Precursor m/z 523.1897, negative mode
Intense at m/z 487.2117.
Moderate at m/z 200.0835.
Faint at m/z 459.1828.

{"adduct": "[M+Cl]-", "formula": "C23H32N6O4S", "rdbe": "11", "smiles": "CCCc1nc(C)c2c(=O)nc(-c3cc(S(=O)(=O)N4CCN(CC)CC4)ccc3OCC)[nH]n12", "instrument": "Orbitrap ID-X", "collision_energy": "NCE 20%"}
